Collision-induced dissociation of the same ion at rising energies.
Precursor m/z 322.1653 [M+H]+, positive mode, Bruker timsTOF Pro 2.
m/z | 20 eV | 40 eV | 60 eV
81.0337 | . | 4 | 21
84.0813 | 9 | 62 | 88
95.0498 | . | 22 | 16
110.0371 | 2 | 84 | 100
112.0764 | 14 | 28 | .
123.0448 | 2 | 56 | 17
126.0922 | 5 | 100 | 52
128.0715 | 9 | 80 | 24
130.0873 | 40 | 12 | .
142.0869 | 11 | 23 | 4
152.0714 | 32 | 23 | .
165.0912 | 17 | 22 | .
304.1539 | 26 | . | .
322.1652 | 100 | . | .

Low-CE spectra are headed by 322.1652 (C17H24NO5+); high-CE spectra are headed by 110.0371 (C6H6O2+).
FRAGMENTS	304.1539 C17H22NO4+, 165.0912 C10H13O2+, 152.0714 C8H10NO2+, 142.0869 C7H12NO2+, 130.0873 C6H12NO2+, 128.0715 C6H10NO2+, 126.0922 C7H12NO+, 123.0448 C7H7O2+
FORMULA	C17H23NO5
NAME	1-[2-(4-propoxyphenoxy)acetyl]piperidine-3-carboxylic acid
SMILES	CCCOc1ccc(OCC(=O)N2CCCC(C(=O)O)C2)cc1
